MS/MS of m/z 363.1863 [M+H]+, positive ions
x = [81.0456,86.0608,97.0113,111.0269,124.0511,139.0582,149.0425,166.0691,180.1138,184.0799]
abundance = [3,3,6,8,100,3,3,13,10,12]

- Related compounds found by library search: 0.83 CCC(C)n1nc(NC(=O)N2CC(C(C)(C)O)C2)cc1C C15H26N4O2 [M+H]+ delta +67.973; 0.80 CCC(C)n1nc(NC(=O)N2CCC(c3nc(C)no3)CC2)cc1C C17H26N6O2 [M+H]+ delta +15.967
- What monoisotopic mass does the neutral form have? 362.1776
- Identify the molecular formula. C18H26N4O2S
- The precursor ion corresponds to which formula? C18H27N4O2S+
- Determine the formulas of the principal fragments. 184.0799 C9H14NOS+; 166.0691 C9H12NS+; 124.0511 C5H6N3O+
- From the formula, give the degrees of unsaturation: 8
- Functional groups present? urea; morpholine; thiophene; pyrazole
- Identify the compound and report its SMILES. CCC(C)n1ncc(NC(=O)N2CC(C)OC(c3ccsc3)C2)c1C
- Instrument: Bruker timsTOF Pro 2
- CE: 40 eV
